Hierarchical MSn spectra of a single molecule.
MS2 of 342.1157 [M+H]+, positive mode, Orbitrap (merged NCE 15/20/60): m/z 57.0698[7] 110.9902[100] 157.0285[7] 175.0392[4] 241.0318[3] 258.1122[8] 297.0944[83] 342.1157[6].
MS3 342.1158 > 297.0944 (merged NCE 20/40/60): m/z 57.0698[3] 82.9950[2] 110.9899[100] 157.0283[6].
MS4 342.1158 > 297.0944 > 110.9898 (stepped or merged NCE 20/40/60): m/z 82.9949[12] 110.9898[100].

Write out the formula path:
C19H20NO3S+ -(CH3NO)-> C18H17O2S+ -(C13H14O)-> C5H3OS+
Formula: C19H19NO3S
Smiles: CC(C)(C)c1ccc(C2NC(=O)C(O)=C2C(=O)c2cccs2)cc1
Name: 5-(4-tert-butylphenyl)-3-hydroxy-4-(2-thienylcarbonyl)-1,5-dihydro-2H-pyrrol-2-one
